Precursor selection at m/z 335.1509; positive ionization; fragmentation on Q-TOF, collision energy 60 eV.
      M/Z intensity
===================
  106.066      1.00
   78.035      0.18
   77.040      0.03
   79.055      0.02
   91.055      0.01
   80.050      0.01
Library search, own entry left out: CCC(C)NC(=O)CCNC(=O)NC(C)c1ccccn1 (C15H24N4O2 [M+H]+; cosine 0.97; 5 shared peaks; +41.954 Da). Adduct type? [M+H]+. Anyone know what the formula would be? C19H18N4O2. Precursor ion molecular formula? C19H19N4O2+. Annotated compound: N-{1-[2-(pyridin-2-yl)ethyl]-1H-pyrazol-3-yl}-2,3-dihydro-1-benzofuran-2-carboxamide. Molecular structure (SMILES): O=C(Nc1ccn(CCc2ccccn2)n1)C1Cc2ccccc2O1.
